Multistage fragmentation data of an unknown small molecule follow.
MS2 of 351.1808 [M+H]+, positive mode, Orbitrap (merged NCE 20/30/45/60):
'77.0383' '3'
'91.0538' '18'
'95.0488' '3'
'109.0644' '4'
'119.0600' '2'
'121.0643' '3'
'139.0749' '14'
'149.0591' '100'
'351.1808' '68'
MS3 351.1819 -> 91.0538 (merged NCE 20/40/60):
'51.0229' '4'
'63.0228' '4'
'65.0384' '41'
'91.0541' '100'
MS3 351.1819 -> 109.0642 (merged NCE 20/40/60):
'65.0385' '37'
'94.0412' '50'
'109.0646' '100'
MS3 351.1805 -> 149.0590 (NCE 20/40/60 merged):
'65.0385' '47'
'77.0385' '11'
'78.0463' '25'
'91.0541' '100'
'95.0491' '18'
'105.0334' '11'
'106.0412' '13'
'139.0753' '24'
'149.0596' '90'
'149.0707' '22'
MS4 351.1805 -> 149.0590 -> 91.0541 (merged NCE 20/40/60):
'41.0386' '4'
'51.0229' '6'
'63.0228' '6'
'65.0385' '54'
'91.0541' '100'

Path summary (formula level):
C20H23N4O2+ -(C13H16N4O2)-> C7H7+
C20H23N4O2+ -(C13H14N4O)-> C7H9O+
C20H23N4O2+ -(C11H14N4)-> C9H9O2+ -(C2H2O2)-> C7H7+
1. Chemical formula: C20H22N4O2
2. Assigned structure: COc1cc(C(=O)N2CCC(c3nc4cccnc4n3C)C2)ccc1C
3. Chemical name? 1-(3-METHOXY-4-METHYLBENZOYL)-3-{3-METHYL-3H-IMIDAZO[4,5-B]PYRIDIN-2-YL}PYRROLIDINE
